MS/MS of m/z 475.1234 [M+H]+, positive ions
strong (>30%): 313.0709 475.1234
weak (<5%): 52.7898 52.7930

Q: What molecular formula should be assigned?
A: C23H22O11
Q: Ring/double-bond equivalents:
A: 13
Q: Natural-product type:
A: Shikimates and Phenylpropanoids / Isoflavonoids
Q: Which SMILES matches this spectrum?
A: COc1c2c(cc3occ(-c4ccc(OC5OC(CO)C(O)C(O)C5O)cc4)c(=O)c13)OCO2
Q: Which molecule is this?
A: 5-Methoxy-4'-(beta-D-glucopyranosyloxy)-6,7-(methylenedioxy)isoflavone
Q: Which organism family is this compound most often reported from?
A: Iridaceae
Q: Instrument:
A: Orbitrap ID-X
Q: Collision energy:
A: 20% (normalized)
